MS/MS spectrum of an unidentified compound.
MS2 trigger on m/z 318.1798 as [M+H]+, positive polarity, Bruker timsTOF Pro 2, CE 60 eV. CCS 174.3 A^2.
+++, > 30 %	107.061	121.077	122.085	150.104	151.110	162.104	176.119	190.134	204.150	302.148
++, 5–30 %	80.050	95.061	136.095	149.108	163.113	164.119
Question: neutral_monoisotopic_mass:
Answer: 317.1715
Question: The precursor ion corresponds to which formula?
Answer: C15H23F3N3O+
Question: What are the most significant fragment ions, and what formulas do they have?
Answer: 302.148 C14H19F3N3O+
Question: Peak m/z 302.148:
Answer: C14H19F3N3O+
Question: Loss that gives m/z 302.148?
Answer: CH4
Question: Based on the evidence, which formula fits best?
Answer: C15H22F3N3O
Question: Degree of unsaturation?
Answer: 5
Question: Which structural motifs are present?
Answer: alcohol; aniline nitrogen; piperidine; pyrimidine; trifluoromethyl
Question: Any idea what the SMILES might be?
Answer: CC(C)c1nccc(N2CCC(C(C)(O)C(F)(F)F)CC2)n1
